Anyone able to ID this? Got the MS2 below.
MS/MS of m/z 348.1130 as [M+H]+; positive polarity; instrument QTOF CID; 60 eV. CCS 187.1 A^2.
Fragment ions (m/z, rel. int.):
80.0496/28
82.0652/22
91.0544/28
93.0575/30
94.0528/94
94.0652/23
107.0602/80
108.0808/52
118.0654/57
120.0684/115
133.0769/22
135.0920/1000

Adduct [M+H]+ -> M = 348.1130 - 1.0073 = 347.1057 Da
Formula: C15H17N5O3S, +1.5 ppm, RDBE 10 (one of 82 candidates at 10 ppm).
Can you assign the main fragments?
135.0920 C8H11N2+, loss of C7H7N3O3S
120.0684 C7H8N2+, loss of C8H10N3O3S
118.0654 C8H8N+, loss of C7H10N4O3S
107.0602 C6H7N2+, loss of C9H11N3O3S
94.0528 C5H6N2+, loss of C10H12N3O3S
93.0575 C6H7N+, loss of C9H11N4O3S
Likely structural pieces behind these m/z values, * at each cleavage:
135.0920 *Cc1cn2c(n1)CCCC2
120.0684 *c1cn2c(n1)CCCC2
Output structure c12cc(S(=O)(=O)NCc3cn4c(n3)CCCC4)ccc1[nH]c(=O)[nH]2, formula C15H17N5O3S.
